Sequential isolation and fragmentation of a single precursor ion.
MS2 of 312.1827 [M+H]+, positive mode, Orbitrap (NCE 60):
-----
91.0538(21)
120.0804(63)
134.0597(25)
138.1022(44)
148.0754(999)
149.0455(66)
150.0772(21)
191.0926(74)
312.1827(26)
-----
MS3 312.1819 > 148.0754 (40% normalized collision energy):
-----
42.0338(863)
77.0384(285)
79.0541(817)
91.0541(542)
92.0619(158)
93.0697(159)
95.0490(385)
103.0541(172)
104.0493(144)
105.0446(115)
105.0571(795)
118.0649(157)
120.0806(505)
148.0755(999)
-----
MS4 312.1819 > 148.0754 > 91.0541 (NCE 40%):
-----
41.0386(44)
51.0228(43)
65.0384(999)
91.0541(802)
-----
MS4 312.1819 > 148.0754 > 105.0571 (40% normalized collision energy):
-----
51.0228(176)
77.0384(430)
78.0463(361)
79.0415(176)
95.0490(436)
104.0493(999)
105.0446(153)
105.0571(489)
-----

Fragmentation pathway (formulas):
C17H22N5O+ -(C8H12N4)-> C9H10NO+ -(C2H3NO)-> C7H7+
C17H22N5O+ -(C8H12N4)-> C9H10NO+ -(C2H3O)-> C7H7N+
FORMULA	C17H21N5O
SMILES	CN(C)c1ccc(C(=O)Nc2cnc(N3CCCC3)nc2)cc1
NAME	4-(DIMETHYLAMINO)-N-[2-(PYRROLIDIN-1-YL)PYRIMIDIN-5-YL]BENZAMIDE
